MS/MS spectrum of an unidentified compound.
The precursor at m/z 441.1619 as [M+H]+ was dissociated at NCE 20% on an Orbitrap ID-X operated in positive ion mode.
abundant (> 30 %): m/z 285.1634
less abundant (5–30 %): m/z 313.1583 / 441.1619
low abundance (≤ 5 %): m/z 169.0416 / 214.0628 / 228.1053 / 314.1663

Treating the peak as [M+H]+ leaves a neutral of 441.1619 - 1.0073 = 440.1546 Da.
Within 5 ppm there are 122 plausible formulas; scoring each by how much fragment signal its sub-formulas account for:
C24H22F2N2O4 -0.3 ppm, 100%
C14H20F4N8O4 +0.6 ppm, 100%
C28H25O3P +1.1 ppm, 100%
C25H26FO4P -1.5 ppm, 100%
C21H29ClN2O4S +2.2 ppm, 100%
Tie-break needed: C21H29ClN2O4S = C28H25O3P on fragment coverage. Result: C21H29ClN2O4S (+2.2 ppm, RDBE 8).
Given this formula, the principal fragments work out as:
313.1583 C15H25N2O3S+, loss of C6H5ClO
285.1634 C14H25N2O2S+, loss of C7H5ClO2
228.1053 C11H18NO2S+, loss of C10H12ClNO2
These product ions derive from CC(C)(Oc1ccc(Cl)cc1)C(=O)NC1C2CC3CC1CC(NS(C)(=O)=O)(C3)C2, molecular formula C21H29ClN2O4S.
Any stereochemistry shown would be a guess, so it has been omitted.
